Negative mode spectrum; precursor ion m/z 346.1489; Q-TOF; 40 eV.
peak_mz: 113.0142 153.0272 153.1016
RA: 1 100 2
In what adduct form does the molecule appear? [M-H]-. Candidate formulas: C17H19F2N5O (+1.2 ppm), C14H20F3N5O2 (-2.1 ppm), C14H26ClN5OS (+4.4 ppm), C11H22ClN9O2 (-6.7 ppm), C17H24F3NOS (+8.9 ppm); 51 CHNOPSFCl formulas within 10 ppm. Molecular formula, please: C17H19F2N5O. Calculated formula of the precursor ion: C17H18F2N5O-. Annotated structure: CCn1cc(NC(=O)C(C(C)C)n2cnc3cc(F)c(F)cc32)cn1.
